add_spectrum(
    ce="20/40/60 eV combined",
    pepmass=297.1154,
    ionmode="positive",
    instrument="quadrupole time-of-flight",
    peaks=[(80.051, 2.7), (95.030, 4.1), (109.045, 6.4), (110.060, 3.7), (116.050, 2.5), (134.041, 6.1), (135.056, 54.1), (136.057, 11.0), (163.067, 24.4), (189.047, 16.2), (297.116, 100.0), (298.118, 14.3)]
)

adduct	[M+H]+
candidate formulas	C16H13FN4O (+2.6 ppm), C9H21N4O3PS (+3.1 ppm), C10H15F3N4O3 (-5.1 ppm), C15H17FO5 (+7.2 ppm), C13H19F3O2S (+7.9 ppm); 35 CHNOPSFCl formulas within 10 ppm
formula	C16H13FN4O
precursor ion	C16H14FN4O+
fragments	189.047 C10H6FN2O+, 163.067 C9H8FN2+, 135.056 C7H7N2O+, 109.045 C7H6F+, 95.030 C6H4F+
smiles	Cc1cncc(NC(=O)c2ccn(-c3ccc(F)cc3)n2)c1
name	1-(4-fluorophenyl)-N-(5-methylpyridin-3-yl)-1H-pyrazole-3-carboxamide
